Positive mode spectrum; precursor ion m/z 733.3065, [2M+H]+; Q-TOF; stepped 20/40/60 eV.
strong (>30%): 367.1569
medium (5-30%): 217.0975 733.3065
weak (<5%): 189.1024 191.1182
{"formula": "C20H19FN4O2", "smiles": "N#Cc1ccc(CNC(=O)N2CC3CC(C2)c2cccc(=O)n2C3)cc1F"}
